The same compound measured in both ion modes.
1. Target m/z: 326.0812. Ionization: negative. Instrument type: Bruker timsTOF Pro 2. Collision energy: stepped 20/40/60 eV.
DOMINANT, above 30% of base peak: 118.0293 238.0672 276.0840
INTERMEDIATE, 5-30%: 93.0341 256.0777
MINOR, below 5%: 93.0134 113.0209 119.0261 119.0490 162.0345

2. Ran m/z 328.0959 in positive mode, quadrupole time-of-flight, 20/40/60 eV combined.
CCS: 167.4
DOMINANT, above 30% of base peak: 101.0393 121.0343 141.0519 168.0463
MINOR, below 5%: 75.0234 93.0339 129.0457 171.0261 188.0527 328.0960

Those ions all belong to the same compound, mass 327.0885 from 326.0812 as [M-H]-; 327.0886 from 328.0959 as [M+H]+.
Suggest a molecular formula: C16H13F4NO2
Formula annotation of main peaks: from the [M-H]- precursor, 276.0840 C15H12F2NO2-, 256.0777 C15H11FNO2-, 238.0672 C15H9FNO-, 118.0293 C7H4NO-, 93.0341 C6H5O-
Q: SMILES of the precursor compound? CC(NC(=O)c1ccccc1OC(F)F)c1ccc(F)cc1F
Annotated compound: 2-(difluoromethoxy)-N-[(1R)-1-(2,4-difluorophenyl)ethyl]benzamide
